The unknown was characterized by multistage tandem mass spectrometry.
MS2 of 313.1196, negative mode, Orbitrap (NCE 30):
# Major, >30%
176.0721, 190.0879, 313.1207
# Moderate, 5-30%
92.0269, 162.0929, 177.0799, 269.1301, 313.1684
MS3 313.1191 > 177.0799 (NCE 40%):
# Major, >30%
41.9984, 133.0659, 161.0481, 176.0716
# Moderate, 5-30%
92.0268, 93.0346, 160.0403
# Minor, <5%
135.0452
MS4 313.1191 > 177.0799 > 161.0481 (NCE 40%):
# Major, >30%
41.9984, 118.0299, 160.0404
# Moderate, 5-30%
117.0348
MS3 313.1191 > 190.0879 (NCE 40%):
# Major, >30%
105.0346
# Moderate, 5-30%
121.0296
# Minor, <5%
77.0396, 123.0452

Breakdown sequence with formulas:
C17H17N2O4- -(C7H6NO2)-> C10H11NO2- -(CH4)-> C9H7NO2-
C17H17N2O4- -(C6H5NO2)-> C11H12NO2-
The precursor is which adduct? [M-H]-. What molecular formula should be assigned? C17H18N2O4. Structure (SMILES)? c1c(OCc2cccnc2)cccc1C(=O)NC(C)(C)C(=O)O. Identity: 2-methyl-2-({3-[(pyridin-3-yl)methoxy]phenyl}formamido)propanoic acid.
